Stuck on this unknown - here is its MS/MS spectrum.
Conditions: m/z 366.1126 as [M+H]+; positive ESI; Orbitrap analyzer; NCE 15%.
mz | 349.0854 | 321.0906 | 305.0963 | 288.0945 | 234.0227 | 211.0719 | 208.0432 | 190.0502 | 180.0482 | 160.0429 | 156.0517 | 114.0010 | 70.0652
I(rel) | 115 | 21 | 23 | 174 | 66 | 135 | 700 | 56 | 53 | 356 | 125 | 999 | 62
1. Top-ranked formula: C16H19N3O5S
2. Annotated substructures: carboxylic acid; amide; lactam; phenol; primary amine; thioether; benzene ring
3. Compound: amoxicillin
4. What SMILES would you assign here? CC1(C)SC2C(NC(=O)C(N)c3ccc(O)cc3)C(=O)N2C1C(=O)O
5. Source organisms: Podophyllum peltatum, Arundo donax
